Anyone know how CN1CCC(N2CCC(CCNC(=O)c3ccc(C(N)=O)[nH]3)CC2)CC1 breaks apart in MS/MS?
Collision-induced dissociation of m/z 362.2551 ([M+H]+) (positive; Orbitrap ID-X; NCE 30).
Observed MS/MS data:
70.0650|5 96.0806|2 98.0962|100 226.2279|14 345.2281|7 362.2548|4
